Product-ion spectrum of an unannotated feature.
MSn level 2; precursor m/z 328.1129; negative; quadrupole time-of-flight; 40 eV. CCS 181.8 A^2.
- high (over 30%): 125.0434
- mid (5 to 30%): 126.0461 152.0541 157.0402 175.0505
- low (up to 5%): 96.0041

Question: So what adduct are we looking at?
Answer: [M-H]-
Question: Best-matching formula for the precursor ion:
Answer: C17H18N3O2S-
Question: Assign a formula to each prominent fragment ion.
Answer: 175.0505 C9H7N2O2-; 157.0402 C9H5N2O-; 152.0541 C8H10NS-
Question: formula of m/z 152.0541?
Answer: C8H10NS-
Question: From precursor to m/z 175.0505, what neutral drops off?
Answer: C8H11NS
Question: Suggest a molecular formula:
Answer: C17H19N3O2S
Question: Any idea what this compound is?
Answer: N-[(3-carbamoylphenyl)methyl]-4-cyclopentyl-1,3-thiazole-5-carboxamide
Question: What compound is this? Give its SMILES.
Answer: NC(=O)c1cccc(CNC(=O)c2scnc2C2CCCC2)c1
